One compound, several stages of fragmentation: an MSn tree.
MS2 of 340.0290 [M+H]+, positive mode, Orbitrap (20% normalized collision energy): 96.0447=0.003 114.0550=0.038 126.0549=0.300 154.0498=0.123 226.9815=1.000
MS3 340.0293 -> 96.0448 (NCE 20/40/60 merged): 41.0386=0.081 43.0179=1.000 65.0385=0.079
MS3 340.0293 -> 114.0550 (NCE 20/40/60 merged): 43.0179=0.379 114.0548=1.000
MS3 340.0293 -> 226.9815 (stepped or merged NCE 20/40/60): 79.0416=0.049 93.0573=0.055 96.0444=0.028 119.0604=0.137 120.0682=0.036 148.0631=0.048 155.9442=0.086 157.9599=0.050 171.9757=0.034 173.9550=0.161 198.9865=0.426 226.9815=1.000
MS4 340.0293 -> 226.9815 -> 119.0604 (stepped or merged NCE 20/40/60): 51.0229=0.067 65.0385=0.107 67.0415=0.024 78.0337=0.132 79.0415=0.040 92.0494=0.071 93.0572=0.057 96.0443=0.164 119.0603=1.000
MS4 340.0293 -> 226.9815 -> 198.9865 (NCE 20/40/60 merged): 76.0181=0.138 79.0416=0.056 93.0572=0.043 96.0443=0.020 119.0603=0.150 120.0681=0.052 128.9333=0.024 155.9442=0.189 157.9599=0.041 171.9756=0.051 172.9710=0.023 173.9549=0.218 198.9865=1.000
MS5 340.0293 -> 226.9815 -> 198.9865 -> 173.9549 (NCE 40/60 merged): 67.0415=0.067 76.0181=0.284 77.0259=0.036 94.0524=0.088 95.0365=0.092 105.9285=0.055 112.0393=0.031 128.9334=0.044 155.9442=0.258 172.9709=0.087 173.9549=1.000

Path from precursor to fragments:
C13H15BrN3O3+ -(C8H9BrN2O2)-> C5H6NO+
C13H15BrN3O3+ -(C8H7BrN2O)-> C5H8NO2+
C13H15BrN3O3+ -(C5H7NO2)-> C8H8BrN2O+ -(CHBrO)-> C7H7N2+
C13H15BrN3O3+ -(C5H7NO2)-> C8H8BrN2O+ -(CO)-> C7H8BrN2+
Write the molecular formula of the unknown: C13H14BrN3O3
What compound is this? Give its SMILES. Cc1cc(COCC(=O)N(C)c2ccc(Br)cn2)no1
